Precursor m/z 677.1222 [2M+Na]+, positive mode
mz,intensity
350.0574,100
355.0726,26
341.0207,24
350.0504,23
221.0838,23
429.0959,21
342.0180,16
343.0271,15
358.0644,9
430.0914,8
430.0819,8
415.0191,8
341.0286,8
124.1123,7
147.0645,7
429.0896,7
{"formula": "C16H13N3O3S", "rdbe": "12", "instrument": "Bruker timsTOF Pro 2", "collision_energy": "20/40/60 eV combined", "ccs": "208.8"}
